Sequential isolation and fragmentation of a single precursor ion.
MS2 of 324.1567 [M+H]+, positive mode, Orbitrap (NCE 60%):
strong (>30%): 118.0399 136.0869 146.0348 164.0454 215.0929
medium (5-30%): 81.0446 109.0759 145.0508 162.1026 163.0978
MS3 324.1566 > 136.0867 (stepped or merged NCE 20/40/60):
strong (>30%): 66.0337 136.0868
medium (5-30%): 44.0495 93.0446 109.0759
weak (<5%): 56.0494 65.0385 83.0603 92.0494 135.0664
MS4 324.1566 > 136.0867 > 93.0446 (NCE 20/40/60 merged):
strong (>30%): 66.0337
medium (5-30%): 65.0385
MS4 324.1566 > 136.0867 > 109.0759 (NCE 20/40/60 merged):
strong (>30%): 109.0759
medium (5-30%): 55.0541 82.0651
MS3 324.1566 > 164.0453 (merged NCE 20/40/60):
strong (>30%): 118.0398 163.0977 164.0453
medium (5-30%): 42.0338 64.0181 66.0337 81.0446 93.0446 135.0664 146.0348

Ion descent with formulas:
C16H18N7O+ -(C9H8N4O)-> C7H10N3+ -(C2H5N)-> C5H5N2+
C16H18N7O+ -(C9H8N4O)-> C7H10N3+ -(CHN)-> C6H9N2+
FORMULA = C16H17N7O
SMILES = Cc1cncnc1N1CCN(C(=O)c2ccc3nccn3n2)CC1
